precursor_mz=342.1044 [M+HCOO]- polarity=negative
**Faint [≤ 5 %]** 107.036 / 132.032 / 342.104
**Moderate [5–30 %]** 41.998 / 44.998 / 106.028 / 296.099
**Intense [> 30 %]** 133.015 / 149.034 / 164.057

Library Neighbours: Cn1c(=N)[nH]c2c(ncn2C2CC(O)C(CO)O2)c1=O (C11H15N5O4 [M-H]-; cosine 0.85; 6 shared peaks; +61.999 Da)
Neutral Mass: 297.1073
Candidate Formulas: C10H19NO9 (+0.7 ppm), C11H15N5O5 (-3.8 ppm), C10H21FN3O2PS (-4.8 ppm); 16 CHNOPSFCl formulas within 5 ppm
Formula: C11H15N5O5
Fragments: 296.099 C11H14N5O5-, 164.057 C6H6N5O-, 149.034 C5H3N5O-, 133.015 C5HN4O-
Rdbe: 7
Class: Nucleosides, nucleotides, and analogues / Purine nucleosides
Np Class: Carbohydrates / Nucleosides
Groups: alcohol, methoxy, imidazole, pyrimidine
Smiles: C1(CO)OC(n2cnc3c(N)nc(OC)nc32)C(O)C1O
Name: Spongosine
Instrument: Orbitrap ID-X, MSn scans merged into one pseudo-MS2
Collision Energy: merged NCE 15/20/40/60
